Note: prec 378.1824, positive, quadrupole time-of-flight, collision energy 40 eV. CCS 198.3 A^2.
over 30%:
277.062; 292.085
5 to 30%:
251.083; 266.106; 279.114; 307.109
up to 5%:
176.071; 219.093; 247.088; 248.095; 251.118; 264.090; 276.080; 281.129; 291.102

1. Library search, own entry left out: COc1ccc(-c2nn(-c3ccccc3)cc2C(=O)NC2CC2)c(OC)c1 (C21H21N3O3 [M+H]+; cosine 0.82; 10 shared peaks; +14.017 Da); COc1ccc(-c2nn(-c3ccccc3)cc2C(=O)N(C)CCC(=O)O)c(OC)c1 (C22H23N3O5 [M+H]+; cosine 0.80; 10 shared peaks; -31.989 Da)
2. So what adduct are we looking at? [M+H]+
3. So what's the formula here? C22H23N3O3
4. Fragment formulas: 307.109 C18H15N2O3+; 281.129 C17H17N2O2+; 279.114 C17H15N2O2+; 266.106 C16H14N2O2+; 251.083 C15H11N2O2+
5. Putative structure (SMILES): COc1ccc(OC)cc1-c1nn(-c2ccccc2)cc1C(=O)NCC1CC1
